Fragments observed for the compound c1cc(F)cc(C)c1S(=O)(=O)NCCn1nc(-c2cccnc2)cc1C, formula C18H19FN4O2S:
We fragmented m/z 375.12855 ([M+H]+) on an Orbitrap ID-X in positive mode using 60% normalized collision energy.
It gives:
109.04458; 43 "C7H6F+" | 117.05712; 3 | 125.03943; 7 | 127.05511; 4 | 130.06495; 4 | 137.05074; 15 | 159.07885; 8 "C9H9N3+" | 160.08668; 28 "C9H10N3+" | 172.08670; 100 "C10H10N3+" | 173.00653; 10 "C7H6FO2S+" | 173.09452; 8 "C10H11N3+"
